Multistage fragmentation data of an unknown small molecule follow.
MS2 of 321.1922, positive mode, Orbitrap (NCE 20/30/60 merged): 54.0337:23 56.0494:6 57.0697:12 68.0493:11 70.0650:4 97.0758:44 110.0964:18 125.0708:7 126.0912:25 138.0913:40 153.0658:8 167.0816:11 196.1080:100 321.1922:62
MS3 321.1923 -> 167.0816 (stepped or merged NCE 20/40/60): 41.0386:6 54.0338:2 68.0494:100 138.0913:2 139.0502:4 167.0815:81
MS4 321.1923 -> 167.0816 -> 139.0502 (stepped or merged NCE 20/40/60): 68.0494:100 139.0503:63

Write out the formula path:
C16H25N4O3+ -(C8H14N2O)-> C8H11N2O2+ -(C2H4)-> C6H7N2O2+
1. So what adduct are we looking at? [M+H]+
2. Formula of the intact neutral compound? C16H24N4O3
3. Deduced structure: CCN1C(=O)C2CN(Cc3nc(C(C)(C)C)co3)CCN2C1=O
